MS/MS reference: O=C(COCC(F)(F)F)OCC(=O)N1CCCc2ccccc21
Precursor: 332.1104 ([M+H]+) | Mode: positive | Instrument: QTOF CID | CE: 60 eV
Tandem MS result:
91.055 = 28 C7H7+ / 106.066 = 7 C7H8N+ / 113.021 = 9 C3H4F3O+ / 117.057 = 7 C8H7N+ / 118.066 = 100 C8H8N+ / 130.065 = 6 C9H8N+ / 131.073 = 8 C9H9N+ / 146.097 = 10
Ion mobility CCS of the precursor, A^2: 168.8
